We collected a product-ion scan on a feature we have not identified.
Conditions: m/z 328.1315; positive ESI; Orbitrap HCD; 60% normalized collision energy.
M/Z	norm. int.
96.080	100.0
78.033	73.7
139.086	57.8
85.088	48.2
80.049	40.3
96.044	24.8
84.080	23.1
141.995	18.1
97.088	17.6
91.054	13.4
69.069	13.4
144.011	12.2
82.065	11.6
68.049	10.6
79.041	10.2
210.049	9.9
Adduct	[M+H]+
Formula	C14H21N3O4S
Smiles	CCOC(=O)NCC1CCN(S(=O)(=O)c2cccnc2)CC1
